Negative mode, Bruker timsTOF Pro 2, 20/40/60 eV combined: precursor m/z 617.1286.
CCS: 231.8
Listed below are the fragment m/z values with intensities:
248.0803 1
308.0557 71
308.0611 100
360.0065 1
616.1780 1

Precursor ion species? [2M-H]-. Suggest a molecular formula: C14H15NO5S.
